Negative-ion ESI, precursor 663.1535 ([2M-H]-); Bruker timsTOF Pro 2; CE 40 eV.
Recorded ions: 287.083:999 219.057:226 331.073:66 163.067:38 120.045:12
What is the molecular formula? C16H13FN2O5. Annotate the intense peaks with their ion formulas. 287.083 C15H12FN2O3-; 219.057 C11H8FN2O2-; 163.067 C9H8FN2-. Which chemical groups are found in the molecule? carboxylic acid, amide, lactam, benzene ring, furan, aryl fluoride. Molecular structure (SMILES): O=C(O)c1ccc(C(=O)NC2CCN(c3ccccc3F)C2=O)o1.
